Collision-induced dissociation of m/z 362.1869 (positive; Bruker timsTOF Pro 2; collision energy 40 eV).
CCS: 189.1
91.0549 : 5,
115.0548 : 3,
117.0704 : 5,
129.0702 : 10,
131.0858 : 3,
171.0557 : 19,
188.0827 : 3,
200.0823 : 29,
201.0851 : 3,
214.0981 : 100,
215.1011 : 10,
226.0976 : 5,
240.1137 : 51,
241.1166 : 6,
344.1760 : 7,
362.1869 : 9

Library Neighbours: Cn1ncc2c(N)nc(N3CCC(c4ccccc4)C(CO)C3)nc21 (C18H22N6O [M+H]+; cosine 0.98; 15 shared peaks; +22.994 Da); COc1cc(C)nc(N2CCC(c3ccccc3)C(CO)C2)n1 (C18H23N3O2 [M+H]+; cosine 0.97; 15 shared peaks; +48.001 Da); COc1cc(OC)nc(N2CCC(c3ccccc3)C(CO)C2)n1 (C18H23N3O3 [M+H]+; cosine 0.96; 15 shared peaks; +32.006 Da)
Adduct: [M+H]+
Formula: C22H23N3O2
Fragments: 344.1760 C22H22N3O+; 240.1137 C14H14N3O+; 214.0981 C12H12N3O+; 200.0823 C11H10N3O+; 171.0557 C10H7N2O+; 129.0702 C10H9+; 117.0704 C9H9+; 91.0549 C7H7+
Diagnostic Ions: 91.0549 = benzyl/tropylium
Rdbe: 13
Groups: alcohol; benzene ring; piperidine; pyrimidine
Smiles: OCC1CN(c2nccc(Oc3ccccc3)n2)CCC1c1ccccc1
